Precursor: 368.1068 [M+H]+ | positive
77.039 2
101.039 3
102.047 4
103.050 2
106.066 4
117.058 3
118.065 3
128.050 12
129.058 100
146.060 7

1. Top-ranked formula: C19H17N3O3S
2. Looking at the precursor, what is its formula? C19H18N3O3S+
3. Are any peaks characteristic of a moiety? 77.039 = phenyl
4. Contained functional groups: lactam, sulfonamide, benzene ring, pyridine
5. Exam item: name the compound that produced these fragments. N-(2-oxo-1-phenylpyrrolidin-3-yl)isoquinoline-5-sulfonamide
6. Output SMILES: O=C1C(NS(=O)(=O)c2cccc3cnccc23)CCN1c1ccccc1
7. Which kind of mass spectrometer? Bruker timsTOF Pro 2
8. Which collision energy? 60 eV
9. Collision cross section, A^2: 185.6
